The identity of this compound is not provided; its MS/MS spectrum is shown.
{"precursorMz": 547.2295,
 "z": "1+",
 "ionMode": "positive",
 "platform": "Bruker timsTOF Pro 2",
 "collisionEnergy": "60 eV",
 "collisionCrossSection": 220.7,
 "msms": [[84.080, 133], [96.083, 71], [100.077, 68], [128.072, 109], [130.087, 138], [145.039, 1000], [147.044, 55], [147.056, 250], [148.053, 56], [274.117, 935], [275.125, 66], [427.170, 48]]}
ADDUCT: [2M+H]+
PRECURSOR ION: C28H31N6O6+
FORMULA: C14H15N3O3
RDBE: 9
SMILES: O=C(O)C1CCCN(C(=O)c2c[nH]c3ncccc23)C1
NAME: 1-{1H-pyrrolo[2,3-b]pyridine-3-carbonyl}piperidine-3-carboxylic acid
